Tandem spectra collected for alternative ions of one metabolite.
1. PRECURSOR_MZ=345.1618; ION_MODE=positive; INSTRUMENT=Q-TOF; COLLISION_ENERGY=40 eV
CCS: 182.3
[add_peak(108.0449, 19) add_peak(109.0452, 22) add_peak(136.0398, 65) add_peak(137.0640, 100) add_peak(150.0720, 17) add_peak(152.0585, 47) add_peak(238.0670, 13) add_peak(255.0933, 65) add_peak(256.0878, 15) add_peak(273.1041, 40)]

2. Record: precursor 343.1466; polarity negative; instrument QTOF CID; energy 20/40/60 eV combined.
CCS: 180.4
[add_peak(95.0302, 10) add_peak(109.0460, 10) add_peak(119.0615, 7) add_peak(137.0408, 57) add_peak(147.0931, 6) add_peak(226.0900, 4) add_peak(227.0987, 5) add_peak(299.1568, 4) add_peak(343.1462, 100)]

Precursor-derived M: 344.1545 from 345.1618 as [M+H]+; 344.1539 from 343.1466 as [M-H]-.
Formula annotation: C19H21FN2O3. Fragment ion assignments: from the [M-H]- precursor, 147.0931 C9H11N2-, 137.0408 C8H6FO-, 119.0615 C7H7N2-, 109.0460 C7H6F-, 95.0302 C6H4F-. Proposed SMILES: CC1(C)COC(c2cccc(F)c2)CN1Cc1ncccc1C(=O)O.
